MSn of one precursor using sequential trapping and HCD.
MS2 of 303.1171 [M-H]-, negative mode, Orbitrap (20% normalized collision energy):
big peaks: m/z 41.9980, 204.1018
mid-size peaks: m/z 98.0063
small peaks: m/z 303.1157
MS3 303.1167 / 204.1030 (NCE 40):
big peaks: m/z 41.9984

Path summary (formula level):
C16H19N2O2S-, minus C4H5NS gives C12H14NO2-
formula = C16H20N2O2S
smiles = CC(O)(CCc1ccccc1)CNC(=O)Nc1cccs1
